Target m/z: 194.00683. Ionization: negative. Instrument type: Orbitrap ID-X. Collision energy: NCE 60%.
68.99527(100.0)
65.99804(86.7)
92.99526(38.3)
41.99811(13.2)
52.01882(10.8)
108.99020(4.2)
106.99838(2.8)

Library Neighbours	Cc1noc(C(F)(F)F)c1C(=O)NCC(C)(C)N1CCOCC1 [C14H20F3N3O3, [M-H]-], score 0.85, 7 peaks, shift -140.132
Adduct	[M-H]-
Neutral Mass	195.0143
Formula	C6H4F3NO3
Smiles	Cc1noc(C(F)(F)F)c1C(=O)O
